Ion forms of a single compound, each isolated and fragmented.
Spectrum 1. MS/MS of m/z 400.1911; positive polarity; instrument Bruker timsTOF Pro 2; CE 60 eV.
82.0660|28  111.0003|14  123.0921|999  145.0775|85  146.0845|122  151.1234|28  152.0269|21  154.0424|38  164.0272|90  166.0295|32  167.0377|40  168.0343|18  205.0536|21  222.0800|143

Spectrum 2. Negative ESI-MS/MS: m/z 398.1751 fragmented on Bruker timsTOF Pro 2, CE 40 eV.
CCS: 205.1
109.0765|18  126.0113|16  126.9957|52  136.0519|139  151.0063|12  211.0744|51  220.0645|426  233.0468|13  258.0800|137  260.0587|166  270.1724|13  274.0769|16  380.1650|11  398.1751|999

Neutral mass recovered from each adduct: 399.1838 from 400.1911 as [M+H]+, 399.1824 from 398.1751 as [M-H]-.
FORMULA: C21H26ClN5O
FRAGMENTS: from the [M-H]- precursor, 258.0800 C14H13ClN3-, 220.0645 C11H11ClN3-, 136.0519 C6H6N3O-
SMILES: Cc1nn(-c2ccc(Cl)cc2)c(NC(=O)C(C)Cc2c(C)nn(C)c2C)c1C
NAME: N-[1-(4-chlorophenyl)-3,4-dimethyl-1H-pyrazol-5-yl]-2-methyl-3-(1,3,5-trimethyl-1H-pyrazol-4-yl)propanamide
